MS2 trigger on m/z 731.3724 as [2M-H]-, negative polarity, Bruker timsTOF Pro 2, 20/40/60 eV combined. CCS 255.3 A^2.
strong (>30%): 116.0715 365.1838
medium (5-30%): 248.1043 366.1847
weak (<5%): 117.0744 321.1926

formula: C17H26N4O5
fragments: 321.1926 C16H25N4O3-, 248.1043 C12H14N3O3-, 116.0715 C5H10NO2-
smiles: CCCN(CC(=O)O)C(=O)CCc1c(C)nc(N2CCOCC2)[nH]c1=O
